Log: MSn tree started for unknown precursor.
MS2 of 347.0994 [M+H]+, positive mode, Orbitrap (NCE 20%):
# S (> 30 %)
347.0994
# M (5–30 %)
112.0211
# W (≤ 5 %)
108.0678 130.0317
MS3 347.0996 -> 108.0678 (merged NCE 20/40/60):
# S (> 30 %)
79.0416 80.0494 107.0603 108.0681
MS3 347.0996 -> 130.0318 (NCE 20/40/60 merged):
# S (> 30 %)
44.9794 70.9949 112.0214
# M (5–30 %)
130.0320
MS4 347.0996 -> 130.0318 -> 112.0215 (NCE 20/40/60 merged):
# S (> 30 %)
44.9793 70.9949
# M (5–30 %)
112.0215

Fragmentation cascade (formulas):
C16H19N4OS2+ -(C10H11N2OS2)-> C6H8N2+
Q: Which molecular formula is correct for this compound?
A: C16H18N4OS2
Q: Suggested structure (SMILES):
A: Cc1nc(CN2CCC(c3nnc(-c4ccsc4)o3)CC2)cs1
